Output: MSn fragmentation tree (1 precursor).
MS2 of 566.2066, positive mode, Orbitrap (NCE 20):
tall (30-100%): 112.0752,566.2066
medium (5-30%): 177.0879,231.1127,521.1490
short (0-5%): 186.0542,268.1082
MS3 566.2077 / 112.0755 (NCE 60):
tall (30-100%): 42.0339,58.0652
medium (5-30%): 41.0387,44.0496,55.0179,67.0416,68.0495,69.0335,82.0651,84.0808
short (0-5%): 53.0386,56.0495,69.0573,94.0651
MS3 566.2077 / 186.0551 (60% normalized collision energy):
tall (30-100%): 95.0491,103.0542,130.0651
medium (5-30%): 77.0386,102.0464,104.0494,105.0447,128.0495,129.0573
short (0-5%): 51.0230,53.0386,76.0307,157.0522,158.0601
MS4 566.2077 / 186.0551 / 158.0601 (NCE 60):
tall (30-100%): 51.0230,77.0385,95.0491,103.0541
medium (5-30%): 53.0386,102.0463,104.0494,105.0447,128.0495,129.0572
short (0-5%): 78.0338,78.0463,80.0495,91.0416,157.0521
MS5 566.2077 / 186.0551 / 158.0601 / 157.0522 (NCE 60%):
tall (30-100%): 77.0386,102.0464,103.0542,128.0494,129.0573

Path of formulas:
C31H29ClN7O2+, minus C25H19ClN6O gives C6H10NO+
C31H29ClN7O2+, minus C20H21ClN6 gives C11H8NO2+, minus CO gives C10H8NO+, minus H gives C10H7NO+
{"adduct": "[M+H]+", "formula": "C31H28ClN7O2", "name": "THZ1", "smiles": "CN(C)CC=CC(=O)Nc1ccc(C(=O)Nc2cccc(Nc3ncc(Cl)c(-c4c[nH]c5ccccc45)n3)c2)cc1"}
